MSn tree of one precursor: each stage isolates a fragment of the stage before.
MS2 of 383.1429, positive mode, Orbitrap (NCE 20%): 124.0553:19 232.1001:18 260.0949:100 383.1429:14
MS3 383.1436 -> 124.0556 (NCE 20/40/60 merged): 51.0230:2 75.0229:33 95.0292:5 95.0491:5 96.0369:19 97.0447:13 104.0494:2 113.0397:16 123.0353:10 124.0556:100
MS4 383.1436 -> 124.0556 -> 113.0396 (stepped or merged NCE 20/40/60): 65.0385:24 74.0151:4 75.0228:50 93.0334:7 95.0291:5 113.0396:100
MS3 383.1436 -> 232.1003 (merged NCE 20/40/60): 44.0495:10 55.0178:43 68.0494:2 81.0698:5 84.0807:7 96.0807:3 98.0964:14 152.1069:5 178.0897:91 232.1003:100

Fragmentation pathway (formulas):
C18H24FN2O4S+ -(C11H17NO4S)-> C7H7FN+
C18H24FN2O4S+ -(C8H6FNO)-> C10H18NO3S+
ADDUCT: [M+H]+
FORMULA: C18H23FN2O4S
SMILES: CS(=O)(=O)CC1CCCN(C(=O)C2CC(=O)N(c3cccc(F)c3)C2)C1
